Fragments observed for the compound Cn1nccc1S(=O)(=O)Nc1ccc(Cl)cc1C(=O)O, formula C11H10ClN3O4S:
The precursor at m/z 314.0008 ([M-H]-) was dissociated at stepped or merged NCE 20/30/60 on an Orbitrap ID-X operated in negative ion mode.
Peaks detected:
314.000 / 364; 270.011 / 999; 206.049 / 77; 191.026 / 30; 190.018 / 84; 126.012 / 33; 125.004 / 280; 82.017 / 48; 81.046 / 114; 63.962 / 40
